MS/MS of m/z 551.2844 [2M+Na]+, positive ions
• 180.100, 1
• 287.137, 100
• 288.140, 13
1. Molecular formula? C14H20N2O3
2. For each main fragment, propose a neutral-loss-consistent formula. 287.137 C14H20N2NaO3+
3. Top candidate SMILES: Cc1cc[nH]c1C(=O)N1CCOC2(CCCOC2)C1
4. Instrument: Bruker timsTOF Pro 2
5. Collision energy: 20/40/60 eV combined
6. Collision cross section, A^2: 226.3
